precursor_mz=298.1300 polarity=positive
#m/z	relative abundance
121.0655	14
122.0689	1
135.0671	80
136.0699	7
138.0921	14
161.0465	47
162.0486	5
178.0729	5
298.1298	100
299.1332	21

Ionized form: [M+H]+. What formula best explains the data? C15H15N5O2. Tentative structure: O=C(NCCc1cccc(O)c1)Nc1nc2ccccn2n1. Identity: 1-[2-(3-hydroxyphenyl)ethyl]-3-{[1,2,4]triazolo[1,5-a]pyridin-2-yl}urea. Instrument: Bruker timsTOF Pro 2. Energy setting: 20 eV. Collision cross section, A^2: 168.5.
